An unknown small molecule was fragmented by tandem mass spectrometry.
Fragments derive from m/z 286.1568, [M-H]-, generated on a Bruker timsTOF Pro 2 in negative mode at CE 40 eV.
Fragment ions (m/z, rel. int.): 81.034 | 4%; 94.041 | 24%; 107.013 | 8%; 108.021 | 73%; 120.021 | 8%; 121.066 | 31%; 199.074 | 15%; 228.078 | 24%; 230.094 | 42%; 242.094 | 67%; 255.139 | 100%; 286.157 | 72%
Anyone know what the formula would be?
C16H21N3O2
Report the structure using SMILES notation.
c1cnn(CC(C)C)c1NC(=O)c1ccc(COC)cc1
